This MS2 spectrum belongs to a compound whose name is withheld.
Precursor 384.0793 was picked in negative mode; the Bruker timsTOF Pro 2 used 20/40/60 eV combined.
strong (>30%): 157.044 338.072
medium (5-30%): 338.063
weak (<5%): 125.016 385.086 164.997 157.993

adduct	[M+HCOO]-
precursor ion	C16H19ClN3O4S-
neutral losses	CH2O2 (formic acid from the adduct) to 338.072
formula	C15H18ClN3O2S
groups	methoxy, urea, benzene ring, thiazole, aryl chloride
smiles	COCc1nc(CNC(=O)NC(C)c2ccc(Cl)cc2)cs1
